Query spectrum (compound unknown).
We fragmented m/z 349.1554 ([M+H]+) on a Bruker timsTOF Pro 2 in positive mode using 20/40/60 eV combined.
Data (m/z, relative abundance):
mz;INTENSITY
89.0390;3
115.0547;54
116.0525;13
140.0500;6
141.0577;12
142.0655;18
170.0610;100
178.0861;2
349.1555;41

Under [M+H]+, neutral M equals 349.1554 - 1.0073 = 348.1481 Da.
69 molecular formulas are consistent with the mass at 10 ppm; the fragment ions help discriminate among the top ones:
C14H20N8OS +0.1 ppm, 94%
C18H21FN2O4 -1.2 ppm, 94%
C21H20N2O3 +2.1 ppm, 94%
C16H21ClN6O +4.6 ppm, 94%
C15H21N6O2P +5.1 ppm, 94%
Equal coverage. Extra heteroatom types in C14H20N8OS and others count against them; C21H20N2O3 stands (+2.1 ppm, RDBE 13).
Fragment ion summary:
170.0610 C11H8NO+, loss of C10H13NO2
142.0655 C10H8N+, loss of C11H13NO3
141.0577 C10H7N+, loss of C11H14NO3
140.0500 C10H6N+, loss of C11H15NO3
115.0547 C9H7+, loss of C12H14N2O3
Bond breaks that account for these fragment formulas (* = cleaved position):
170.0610 *C(=O)c1ccc(C2(C#N)CC2)cc1
142.0655 *c1ccc(C2(C#N)CC2)cc1
141.0577 *c1ccc(C2(C#N)CC2)cc1
140.0500 *c1ccc(C2(C#N)CC2)cc1
The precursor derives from 1-[4-(6-methoxy-2-methyl-3,4-dihydro-2H-1,4-benzoxazine-4-carbonyl)phenyl]cyclopropane-1-carbonitrile (C21H20N2O3), SMILES COc1ccc2c(c1)N(C(=O)c1ccc(C3(C#N)CC3)cc1)CC(C)O2.
